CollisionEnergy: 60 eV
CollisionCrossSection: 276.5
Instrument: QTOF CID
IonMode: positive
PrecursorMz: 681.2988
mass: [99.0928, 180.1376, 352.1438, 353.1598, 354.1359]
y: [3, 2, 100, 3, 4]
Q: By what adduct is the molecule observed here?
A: [2M+Na]+
Q: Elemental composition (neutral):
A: C18H20FN3O2
Q: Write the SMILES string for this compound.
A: COC(C(=O)N1CCN(c2ccc(F)cn2)CC1)c1ccccc1
